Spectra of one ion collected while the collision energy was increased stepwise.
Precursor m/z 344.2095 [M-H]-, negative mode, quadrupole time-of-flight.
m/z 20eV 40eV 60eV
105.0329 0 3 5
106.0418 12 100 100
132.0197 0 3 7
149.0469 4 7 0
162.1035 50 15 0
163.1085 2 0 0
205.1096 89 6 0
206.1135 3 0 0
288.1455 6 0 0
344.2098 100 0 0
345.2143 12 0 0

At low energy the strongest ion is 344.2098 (C18H26N5O2-), but at high energy 106.0418 (C5H4N3-) outgrows it.
- Annotate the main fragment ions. 205.1096 C10H13N4O-, 162.1035 C9H12N3-, 106.0418 C5H4N3-
- Formula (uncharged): C18H27N5O2
- Best-matching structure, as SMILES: CC(C)(C)n1cc(C#N)cc1NC(=O)NCCC(=O)N1CCCCC1
- Compound: 3-(1-tert-butyl-4-cyano-1H-pyrrol-2-yl)-1-[3-oxo-3-(piperidin-1-yl)propyl]urea
